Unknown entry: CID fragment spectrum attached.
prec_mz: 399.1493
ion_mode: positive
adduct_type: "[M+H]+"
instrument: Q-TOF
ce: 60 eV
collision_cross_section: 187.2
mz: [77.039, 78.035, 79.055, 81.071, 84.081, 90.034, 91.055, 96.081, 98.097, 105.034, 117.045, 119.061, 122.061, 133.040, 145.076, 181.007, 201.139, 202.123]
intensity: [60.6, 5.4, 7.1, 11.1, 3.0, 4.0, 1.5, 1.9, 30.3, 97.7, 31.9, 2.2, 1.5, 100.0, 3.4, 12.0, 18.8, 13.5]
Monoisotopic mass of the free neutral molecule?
398.1413
Indicative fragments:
105.034 = benzoyl, 77.039 = phenyl
Molecular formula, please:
C20H22N4O3S
2D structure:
O=C(NCC1CCCCN1S(=O)(=O)c1c[nH]c2ncccc12)c1ccccc1
Which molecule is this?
N-[(1-{1H-pyrrolo[2,3-b]pyridine-3-sulfonyl}piperidin-2-yl)methyl]benzamide
